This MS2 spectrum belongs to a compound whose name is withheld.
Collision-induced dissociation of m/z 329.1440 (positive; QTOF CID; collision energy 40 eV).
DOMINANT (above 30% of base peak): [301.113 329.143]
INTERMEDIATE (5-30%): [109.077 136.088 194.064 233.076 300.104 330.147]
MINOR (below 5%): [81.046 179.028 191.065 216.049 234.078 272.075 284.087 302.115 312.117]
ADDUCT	[M+H]+
FORMULA	C17H20N4OS
SMILES	CCn1ccnc1Cc1nc2sc3c(c2c(=O)[nH]1)CCCCC3
